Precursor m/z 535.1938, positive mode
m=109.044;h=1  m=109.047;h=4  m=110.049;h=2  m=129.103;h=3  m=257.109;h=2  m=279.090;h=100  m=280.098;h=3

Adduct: [2M+Na]+
Formula: C15H13FN2O
Rdbe: 10
Smiles: Cc1cc(C)n(Cc2cccc(F)c2)c(=O)c1C#N
Instrument: Bruker timsTOF Pro 2
Collision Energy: 40 eV
Ccs: 221.6
